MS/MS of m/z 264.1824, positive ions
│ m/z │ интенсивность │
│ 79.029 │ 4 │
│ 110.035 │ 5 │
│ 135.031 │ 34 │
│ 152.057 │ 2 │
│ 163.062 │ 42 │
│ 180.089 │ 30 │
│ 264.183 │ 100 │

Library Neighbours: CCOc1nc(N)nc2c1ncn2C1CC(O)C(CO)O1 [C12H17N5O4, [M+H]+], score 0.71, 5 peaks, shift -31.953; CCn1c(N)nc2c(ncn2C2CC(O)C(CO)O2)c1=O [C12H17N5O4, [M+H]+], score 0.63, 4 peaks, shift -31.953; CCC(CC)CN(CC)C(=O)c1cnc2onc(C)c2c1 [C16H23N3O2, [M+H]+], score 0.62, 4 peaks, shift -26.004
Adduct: [M+H]+
Candidate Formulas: C13H21N5O (+2.0 ppm), C10H22FN5O2 (-2.4 ppm), C12H26ClN3O (-5.0 ppm), C12H25NO5 (+7.0 ppm); 6 CHNOPSFCl formulas within 10 ppm
Formula: C13H21N5O
Smiles: CCC(CC)CN(CC)c1nc(=O)c2cn[nH]c2[nH]1
Instrument: Bruker timsTOF Pro 2
Collision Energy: stepped 20/40/60 eV
Ccs: 163.7
